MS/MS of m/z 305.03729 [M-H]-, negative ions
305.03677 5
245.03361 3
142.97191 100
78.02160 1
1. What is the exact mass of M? 306.0454
2. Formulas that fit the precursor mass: C14H8F2N2O4 (-2.1 ppm), C12H11ClN6S (-2.9 ppm), C6H10ClF3N6O3 (-3.1 ppm); 42 CHNOPSFCl formulas within 5 ppm
3. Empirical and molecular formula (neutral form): C12H11ClN6S
4. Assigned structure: c1(SCCNc2ccc3nnnn3n2)ccc(Cl)cc1
5. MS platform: Orbitrap ID-X
6. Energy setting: NCE 20
